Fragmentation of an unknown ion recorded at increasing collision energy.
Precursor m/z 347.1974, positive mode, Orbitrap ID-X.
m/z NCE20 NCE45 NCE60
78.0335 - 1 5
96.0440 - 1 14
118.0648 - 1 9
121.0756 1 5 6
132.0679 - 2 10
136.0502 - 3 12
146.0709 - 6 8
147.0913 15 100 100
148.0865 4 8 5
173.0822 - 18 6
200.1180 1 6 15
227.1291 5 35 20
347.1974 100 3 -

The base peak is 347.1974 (C20H23N6+) when the collision energy is low and 147.0913 (C9H11N2+) when it is high.
{"adduct": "[M+H]+", "formula": "C20H22N6", "name": "6-METHYL-3-(3-METHYLPHENYL)-5-[4-(PYRIDIN-2-YL)PIPERAZIN-1-YL]-1,2,4-TRIAZINE", "smiles": "Cc1cccc(-c2nnc(C)c(N3CCN(c4ccccn4)CC3)n2)c1"}
